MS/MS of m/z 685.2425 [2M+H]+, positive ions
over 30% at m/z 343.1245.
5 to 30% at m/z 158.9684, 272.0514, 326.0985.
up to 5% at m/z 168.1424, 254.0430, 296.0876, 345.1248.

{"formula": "C16H23ClN2O2S", "fragments": "272.0514 C12H15ClNO2S+", "smiles": "Cc1csc(C(=O)N2CCC(C3CC(N)CCO3)CC2)c1Cl", "name": "2-[1-(3-chloro-4-methylthiophene-2-carbonyl)piperidin-4-yl]oxan-4-amine", "instrument": "Bruker timsTOF Pro 2", "collision_energy": "20/40/60 eV combined", "ccs": "261.1"}
